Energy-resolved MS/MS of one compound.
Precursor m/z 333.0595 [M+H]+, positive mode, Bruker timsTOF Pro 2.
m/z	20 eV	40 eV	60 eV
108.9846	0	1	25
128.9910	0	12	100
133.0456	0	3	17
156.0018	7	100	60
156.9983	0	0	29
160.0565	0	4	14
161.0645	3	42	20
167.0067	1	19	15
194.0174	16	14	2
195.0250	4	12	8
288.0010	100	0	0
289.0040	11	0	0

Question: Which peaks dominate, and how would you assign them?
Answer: 288.0010 C10H8ClFN3O2S+
Question: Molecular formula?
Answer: C12H14ClFN4O2S
Question: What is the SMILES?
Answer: CN(C)S(=O)(=O)CCc1cn(-c2cccc(Cl)c2F)nn1
